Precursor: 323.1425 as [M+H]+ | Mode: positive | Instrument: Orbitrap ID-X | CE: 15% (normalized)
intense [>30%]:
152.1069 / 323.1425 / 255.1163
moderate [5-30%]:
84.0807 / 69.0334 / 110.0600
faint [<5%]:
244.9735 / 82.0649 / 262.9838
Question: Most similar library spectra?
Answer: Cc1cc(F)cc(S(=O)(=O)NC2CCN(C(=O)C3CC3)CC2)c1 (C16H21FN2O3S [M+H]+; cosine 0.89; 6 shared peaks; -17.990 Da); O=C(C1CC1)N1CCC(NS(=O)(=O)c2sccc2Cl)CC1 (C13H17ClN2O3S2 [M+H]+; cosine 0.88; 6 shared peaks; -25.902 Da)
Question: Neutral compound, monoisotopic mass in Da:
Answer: 322.1351
Question: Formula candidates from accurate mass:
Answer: C16H22N2O3S (+0.3 ppm), C16H20ClFN4 (-2.6 ppm), C9H16F6N6 (+3.6 ppm), C11H22F4N2O2S (+4.4 ppm); 21 CHNOPSFCl formulas within 5 ppm
Question: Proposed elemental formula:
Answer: C16H22N2O3S
Question: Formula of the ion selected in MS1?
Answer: C16H23N2O3S+
Question: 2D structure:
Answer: Cc1ccccc1S(=O)(=O)NC1CCN(C(=O)C2CC2)CC1
